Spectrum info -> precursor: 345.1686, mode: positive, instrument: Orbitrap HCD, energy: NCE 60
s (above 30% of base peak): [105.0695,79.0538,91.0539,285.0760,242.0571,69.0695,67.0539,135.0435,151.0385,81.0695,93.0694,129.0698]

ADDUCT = [M+H-H2O]+
NEUTRAL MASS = 362.1729
FRAGMENTS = 105.0695 C8H9+, 91.0539 C7H7+, 79.0538 C6H7+
FORMULA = C20H26O6
RDBE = 8
GROUPS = lactone, ketone, alcohol
SMILES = C=C1C(=O)C23C(=O)OC4CCC(C)(C)C5C(O)OCC45C2CCC1C3O
NAME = Enmein, 13-deoxy-19-hydroxy-, (19R)-
